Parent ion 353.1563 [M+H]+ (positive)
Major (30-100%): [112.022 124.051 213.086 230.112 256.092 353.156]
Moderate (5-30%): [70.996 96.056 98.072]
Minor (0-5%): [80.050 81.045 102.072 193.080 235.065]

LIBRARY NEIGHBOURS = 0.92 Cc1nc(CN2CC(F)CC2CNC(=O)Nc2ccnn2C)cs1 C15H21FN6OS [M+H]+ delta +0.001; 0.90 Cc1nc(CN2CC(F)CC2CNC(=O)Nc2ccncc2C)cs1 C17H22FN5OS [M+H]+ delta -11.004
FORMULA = C15H21FN6OS
RDBE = 8
SMILES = Cc1nc(CN2CC(F)CC2CNC(=O)Nc2ccn(C)n2)cs1
INSTRUMENT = Bruker timsTOF Pro 2
COLLISION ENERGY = 20/40/60 eV combined
CCS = 182.4
